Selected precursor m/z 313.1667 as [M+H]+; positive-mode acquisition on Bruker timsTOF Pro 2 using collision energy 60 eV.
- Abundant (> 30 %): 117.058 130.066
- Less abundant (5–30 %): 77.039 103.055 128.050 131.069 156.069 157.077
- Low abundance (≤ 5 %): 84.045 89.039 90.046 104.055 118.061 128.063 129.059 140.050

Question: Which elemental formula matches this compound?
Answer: C17H20N4O2
Question: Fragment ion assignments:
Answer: 157.077 C10H9N2+; 156.069 C10H8N2+; 130.066 C9H8N+; 117.058 C8H7N+; 77.039 C6H5+
Question: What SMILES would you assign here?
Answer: C(=O)(NCc1ccccc1-n1cccn1)C1CC(=O)N(CC)C1
